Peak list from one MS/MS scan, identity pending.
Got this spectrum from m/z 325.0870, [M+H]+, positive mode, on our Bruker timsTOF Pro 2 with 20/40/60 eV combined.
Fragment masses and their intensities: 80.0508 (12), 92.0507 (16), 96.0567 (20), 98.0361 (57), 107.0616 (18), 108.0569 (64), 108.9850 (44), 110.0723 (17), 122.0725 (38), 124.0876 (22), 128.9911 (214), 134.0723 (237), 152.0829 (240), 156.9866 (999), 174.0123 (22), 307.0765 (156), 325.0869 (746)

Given [M+H]+, one obtains M = 325.0870 - 1.0073 = 324.0797 Da.
Accurate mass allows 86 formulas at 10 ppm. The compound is C14H14ClFN4O2 (+2.4 ppm, 9 rings plus double bonds).
Which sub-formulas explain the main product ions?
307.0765 C14H13ClFN4O+, loss of water (H2O)
156.9866 C7H3ClFO+, loss of C7H12N4O
128.9911 C6H3ClF+, loss of C8H12N4O2
Substructure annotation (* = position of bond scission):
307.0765 *C(CCC(*)c1ncn[nH]1)CNC(=O)c1c(F)cccc1Cl
156.9866 *C(=O)c1c(F)cccc1Cl
128.9911 *c1c(F)cccc1Cl
The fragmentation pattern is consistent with c1(C2CCC(CNC(=O)c3c(F)cccc3Cl)O2)ncn[nH]1, formula C14H14ClFN4O2.
Exact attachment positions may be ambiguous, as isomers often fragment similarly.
